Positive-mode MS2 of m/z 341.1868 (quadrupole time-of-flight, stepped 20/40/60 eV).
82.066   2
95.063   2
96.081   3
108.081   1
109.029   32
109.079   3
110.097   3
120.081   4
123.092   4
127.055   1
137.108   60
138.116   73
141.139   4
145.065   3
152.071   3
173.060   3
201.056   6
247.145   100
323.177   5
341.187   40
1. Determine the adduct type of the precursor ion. [M+H]+
2. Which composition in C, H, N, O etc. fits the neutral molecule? C20H24N2O3
3. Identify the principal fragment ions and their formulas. 247.145 C14H19N2O2+; 138.116 C8H14N2+; 137.108 C8H13N2+
4. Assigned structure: O=C(c1occc1COc1ccccc1)N1CCN2CCCCC2C1
